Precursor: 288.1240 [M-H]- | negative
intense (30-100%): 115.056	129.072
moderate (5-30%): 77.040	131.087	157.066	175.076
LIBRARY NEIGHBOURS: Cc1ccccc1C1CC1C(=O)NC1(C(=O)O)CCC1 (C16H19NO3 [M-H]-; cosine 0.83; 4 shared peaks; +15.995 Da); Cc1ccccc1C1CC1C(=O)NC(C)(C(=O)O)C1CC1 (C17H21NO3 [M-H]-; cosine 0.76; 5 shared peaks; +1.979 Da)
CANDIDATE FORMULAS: C16H19NO4 (-0.5 ppm), C10H20N5O3P (+3.1 ppm), C11H19F4NO3 (+4.0 ppm), C12H15N7O2 (+8.8 ppm), C8H20FN3O7 (+9.5 ppm); 22 CHNOPSFCl formulas within 10 ppm
FORMULA: C16H19NO4
FRAGMENTS: 157.066 C11H9O-; 131.087 C10H11-; 129.072 C10H9-; 115.056 C9H7-; 77.040 C6H5-
RDBE: 8
SMILES: C1(c2ccccc2C)CC1C(=O)N1CCOCC1C(=O)O
NAME: 4-[2-(2-methylphenyl)cyclopropanecarbonyl]morpholine-3-carboxylic acid
INSTRUMENT: Bruker timsTOF Pro 2
COLLISION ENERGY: 60 eV
CCS: 180.9
